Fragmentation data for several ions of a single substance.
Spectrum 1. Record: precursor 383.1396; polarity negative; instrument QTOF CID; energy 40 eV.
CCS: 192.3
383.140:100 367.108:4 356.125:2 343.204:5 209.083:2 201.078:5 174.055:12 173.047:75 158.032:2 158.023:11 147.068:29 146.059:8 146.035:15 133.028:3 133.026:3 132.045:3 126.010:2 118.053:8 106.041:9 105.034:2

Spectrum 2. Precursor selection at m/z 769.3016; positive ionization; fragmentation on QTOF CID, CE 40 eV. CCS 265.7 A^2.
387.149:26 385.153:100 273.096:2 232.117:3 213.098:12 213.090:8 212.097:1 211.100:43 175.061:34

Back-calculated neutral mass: 384.1469 from 383.1396 as [M-H]-, 384.1472 from 769.3016 as [2M+H]+.
formula	C19H21ClN6O
fragments	from the [2M+H]+ precursor, 385.153 C19H22ClN6O+, 211.100 C11H16ClN2+, 175.061 C8H7N4O+
smiles	Cn1cc(-c2n[nH]cc2C(=O)N2CCCN(c3ccccc3Cl)CC2)cn1
